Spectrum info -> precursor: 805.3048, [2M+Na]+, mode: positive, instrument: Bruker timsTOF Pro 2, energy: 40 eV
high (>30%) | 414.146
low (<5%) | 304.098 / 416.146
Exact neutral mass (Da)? 391.1566
Anyone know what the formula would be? C19H25N3O4S
Identify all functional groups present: sulfonamide, benzene ring
Suggested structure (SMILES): CC(C)Oc1ccc(S(=O)(=O)NC2(c3noc(C4CC4)n3)CCCC2)cc1
